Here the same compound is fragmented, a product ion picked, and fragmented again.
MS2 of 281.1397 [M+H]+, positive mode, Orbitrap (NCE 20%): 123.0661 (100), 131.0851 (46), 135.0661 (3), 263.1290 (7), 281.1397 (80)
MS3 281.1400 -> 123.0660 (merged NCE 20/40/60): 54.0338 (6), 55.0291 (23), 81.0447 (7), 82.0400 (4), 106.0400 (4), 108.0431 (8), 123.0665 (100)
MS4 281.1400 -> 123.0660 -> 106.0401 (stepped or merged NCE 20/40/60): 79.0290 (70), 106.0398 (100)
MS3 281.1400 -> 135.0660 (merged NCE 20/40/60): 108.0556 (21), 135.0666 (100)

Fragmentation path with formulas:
C16H17N4O+ -(C11H10O)-> C5H7N4+ -(H3N)-> C5H4N3+
C16H17N4O+ -(C10H10O)-> C6H7N4+
Formula: C16H16N4O
Smiles: c1(NC(=O)C2CCc3ccccc3C2)nn(C)cc1C#N
